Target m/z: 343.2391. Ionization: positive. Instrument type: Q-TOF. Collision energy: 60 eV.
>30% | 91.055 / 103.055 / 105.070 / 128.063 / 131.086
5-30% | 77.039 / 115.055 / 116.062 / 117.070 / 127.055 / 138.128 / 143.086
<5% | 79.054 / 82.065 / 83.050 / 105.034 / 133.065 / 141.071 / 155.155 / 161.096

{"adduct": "[M+H]+", "precursor_ion": "C21H31N2O2+", "diagnostic_ions": "77.039 = phenyl", "formula": "C21H30N2O2", "groups": "amide, secondary amine, benzene ring, piperidine, pyrrolidine", "smiles": "O=C(N1CCC(C2CCNC2)CC1)C1(c2ccccc2)CCOCC1"}
